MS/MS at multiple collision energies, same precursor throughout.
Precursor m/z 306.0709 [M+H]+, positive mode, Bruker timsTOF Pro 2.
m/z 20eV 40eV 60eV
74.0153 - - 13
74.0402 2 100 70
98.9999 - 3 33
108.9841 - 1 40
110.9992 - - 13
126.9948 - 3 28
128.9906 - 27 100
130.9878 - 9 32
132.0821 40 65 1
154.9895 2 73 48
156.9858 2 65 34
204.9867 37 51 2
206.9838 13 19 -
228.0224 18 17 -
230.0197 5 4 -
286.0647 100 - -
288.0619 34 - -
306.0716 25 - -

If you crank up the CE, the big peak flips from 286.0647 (C13H14ClFNO3+) to 128.9906 (C6H3ClF+).
Formula	C13H14ClF2NO3
Smiles	CC1COCCN1C(=O)c1cc(Cl)ccc1OC(F)F
Name	4-[5-chloro-2-(difluoromethoxy)benzoyl]-3-methylmorpholine
